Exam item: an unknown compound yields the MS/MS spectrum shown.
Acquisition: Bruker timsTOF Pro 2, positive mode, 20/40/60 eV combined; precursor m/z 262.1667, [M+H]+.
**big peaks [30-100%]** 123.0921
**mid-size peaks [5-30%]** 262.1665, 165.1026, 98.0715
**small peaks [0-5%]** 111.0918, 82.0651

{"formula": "C13H19N5O", "smiles": "Cc1nn(C)c(C)c1CCC(=O)Nc1ccn(C)n1"}
